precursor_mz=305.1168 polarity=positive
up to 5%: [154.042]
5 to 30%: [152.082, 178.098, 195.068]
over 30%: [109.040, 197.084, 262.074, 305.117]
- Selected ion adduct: [M+H]+
- Exact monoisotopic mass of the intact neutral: 304.1091
- Formulas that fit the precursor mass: C15H17ClN4O (+1.4 ppm), C13H22ClN2O2P (-4.0 ppm), C9H18F2N2O7 (+4.3 ppm); 53 CHNOPSFCl formulas within 10 ppm
- What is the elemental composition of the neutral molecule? C15H17ClN4O
- Parent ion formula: C15H18ClN4O+
- Structure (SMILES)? Cc1cc(C(=O)N2CCN(c3cccc(Cl)c3)CC2)[nH]n1
- Instrument: Bruker timsTOF Pro 2
- Which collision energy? 20 eV
- Collision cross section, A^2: 175.6
